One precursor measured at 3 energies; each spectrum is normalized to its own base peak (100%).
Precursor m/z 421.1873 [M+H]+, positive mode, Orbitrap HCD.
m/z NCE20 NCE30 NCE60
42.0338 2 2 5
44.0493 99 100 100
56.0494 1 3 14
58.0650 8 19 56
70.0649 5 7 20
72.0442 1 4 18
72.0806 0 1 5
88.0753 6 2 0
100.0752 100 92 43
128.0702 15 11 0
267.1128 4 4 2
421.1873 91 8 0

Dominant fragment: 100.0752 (C5H10NO+) at low energy, 44.0493 (C2H6N+) at high energy.
1. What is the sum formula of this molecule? C23H24N4O4
2. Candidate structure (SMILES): Cn1c(=O)oc2ccc(-c3ccc(CC(C#N)NC(=O)C4CNCCCO4)cc3)cc21
3. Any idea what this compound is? brensocatib
